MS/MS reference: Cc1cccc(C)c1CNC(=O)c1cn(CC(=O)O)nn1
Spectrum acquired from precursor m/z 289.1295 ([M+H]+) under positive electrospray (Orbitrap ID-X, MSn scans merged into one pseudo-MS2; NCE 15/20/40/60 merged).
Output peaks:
strong (>30%): 91.054 [C7H7+] 119.085 [C9H11+]
medium (5-30%): 58.029 [C2H4NO+] 65.039 77.039 [C6H5+] 78.046 86.024 95.049 103.054 [C8H7+] 104.062 [C8H8+] 117.070 [C9H9+] 183.051 [C6H7N4O3+]
weak (<5%): 51.023 53.039 69.008 70.029 79.054 115.054 [C9H7+] 126.018
